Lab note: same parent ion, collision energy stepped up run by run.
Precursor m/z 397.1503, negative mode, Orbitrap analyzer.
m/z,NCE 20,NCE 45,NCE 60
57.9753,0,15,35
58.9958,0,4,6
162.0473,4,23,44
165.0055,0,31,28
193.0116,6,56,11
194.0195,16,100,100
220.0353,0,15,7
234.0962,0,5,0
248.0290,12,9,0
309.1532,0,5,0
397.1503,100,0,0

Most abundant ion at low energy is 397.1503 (C21H22FN4OS-); at high energy it is 194.0195 (C8H5FN3S-).
- Identify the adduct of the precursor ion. [M-H]-
- Suggest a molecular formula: C21H23FN4OS
- Inferred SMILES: CC(CCc1ccccc1)NC(=O)C(C)Sc1n[nH]c(-c2ccccc2F)n1
